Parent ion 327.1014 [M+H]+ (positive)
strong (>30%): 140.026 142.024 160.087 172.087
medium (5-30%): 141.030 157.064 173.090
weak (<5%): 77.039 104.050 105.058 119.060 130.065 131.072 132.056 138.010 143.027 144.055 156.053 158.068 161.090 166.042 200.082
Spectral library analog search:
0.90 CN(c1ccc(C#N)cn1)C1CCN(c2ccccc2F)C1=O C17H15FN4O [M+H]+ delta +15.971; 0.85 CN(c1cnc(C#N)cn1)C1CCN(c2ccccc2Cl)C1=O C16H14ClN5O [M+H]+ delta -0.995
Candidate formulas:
C13H16FN4O3P (-0.9 ppm), C17H15ClN4O (+2.1 ppm), C17H14F4O2 (+3.5 ppm), C13H23ClO5S (-4.1 ppm), C18H10N6O (+7.7 ppm); 75 CHNOPSFCl formulas within 10 ppm
Chemical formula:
C17H15ClN4O
Functional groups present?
lactam, nitrile, benzene ring, pyridine, aryl chloride
Identify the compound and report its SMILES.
CN(c1ccc(C#N)cn1)C1CCN(c2ccccc2Cl)C1=O
Title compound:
6-{[1-(2-chlorophenyl)-2-oxopyrrolidin-3-yl](methyl)amino}pyridine-3-carbonitrile
Instrument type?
Bruker timsTOF Pro 2
Collision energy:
40 eV
CCS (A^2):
176.2
